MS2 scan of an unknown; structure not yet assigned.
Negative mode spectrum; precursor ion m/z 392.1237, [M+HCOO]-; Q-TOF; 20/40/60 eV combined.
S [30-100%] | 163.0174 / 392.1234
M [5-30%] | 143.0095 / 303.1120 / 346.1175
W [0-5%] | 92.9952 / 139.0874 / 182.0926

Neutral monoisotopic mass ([M+HCOO]-): 392.1237 - 44.9982 = 347.1255 Da
72 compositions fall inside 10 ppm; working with C15H17F4N3O2 (-0.6 ppm; RDBE 7).
Major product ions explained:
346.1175 C15H16F4N3O2-, loss of formic acid from the adduct (CH2O2)
303.1120 C14H15F4N2O-, loss of C2H3NO3
163.0174 C7H3F4-, loss of C9H15N3O4
139.0874 C7H11N2O-, loss of C9H7F4NO3
Product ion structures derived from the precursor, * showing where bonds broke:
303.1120 *NCC1CCCCN1C(=O)c1ccc(F)c(C(F)(F)F)c1
163.0174 *c1ccc(F)c(C(F)(F)F)c1
Everything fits ({1-[4-fluoro-3-(trifluoromethyl)benzoyl]piperidin-2-yl}methyl)urea, C15H17F4N3O2, SMILES C1(CNC(N)=O)CCCCN1C(=O)c1ccc(F)c(C(F)(F)F)c1.
